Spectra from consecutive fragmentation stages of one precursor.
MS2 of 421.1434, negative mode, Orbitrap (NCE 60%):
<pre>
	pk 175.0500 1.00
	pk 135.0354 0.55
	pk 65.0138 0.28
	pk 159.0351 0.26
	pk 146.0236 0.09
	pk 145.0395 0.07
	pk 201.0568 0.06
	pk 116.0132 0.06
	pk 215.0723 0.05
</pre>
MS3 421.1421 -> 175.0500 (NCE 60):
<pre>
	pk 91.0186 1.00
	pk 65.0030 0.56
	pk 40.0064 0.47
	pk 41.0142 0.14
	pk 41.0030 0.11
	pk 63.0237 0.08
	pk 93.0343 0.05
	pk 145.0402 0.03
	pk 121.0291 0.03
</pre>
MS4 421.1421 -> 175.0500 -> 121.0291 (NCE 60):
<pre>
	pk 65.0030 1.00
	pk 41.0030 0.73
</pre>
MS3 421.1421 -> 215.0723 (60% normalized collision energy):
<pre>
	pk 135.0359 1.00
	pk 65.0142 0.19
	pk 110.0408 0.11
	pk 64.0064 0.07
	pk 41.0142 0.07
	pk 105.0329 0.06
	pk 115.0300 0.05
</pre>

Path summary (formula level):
C21H18FN6O3- -(C14H13FNO2)-> C7H5N5O- -(C2H2N2)-> C5H3N3O-
1. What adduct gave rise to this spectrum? [M-H]-
2. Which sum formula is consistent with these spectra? C21H19FN6O3
3. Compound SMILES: OCCNc1nc(NCc2ccc3c(c2)OCO3)nc2c1cnn2-c1ccc(F)cc1
